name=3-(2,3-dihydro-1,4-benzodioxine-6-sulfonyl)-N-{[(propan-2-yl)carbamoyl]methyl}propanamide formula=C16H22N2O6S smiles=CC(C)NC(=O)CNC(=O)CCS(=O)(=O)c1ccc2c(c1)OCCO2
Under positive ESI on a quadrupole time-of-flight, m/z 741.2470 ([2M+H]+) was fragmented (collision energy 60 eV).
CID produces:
112.039 / 11 C5H6NO2+
112.043 / 15
113.039 / 11
117.102 / 21 C5H13N2O+
153.101 / 7 C8H13N2O+
153.104 / 16
183.007 / 29
183.012 / 62 C8H7O3S+
185.006 / 31
201.021 / 8 C8H9O4S+
255.032 / 100 C11H11O5S+
256.027 / 8 C10H10NO5S+
257.019 / 9
284.059 / 17 C12H14NO5S+
CCS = 275.8
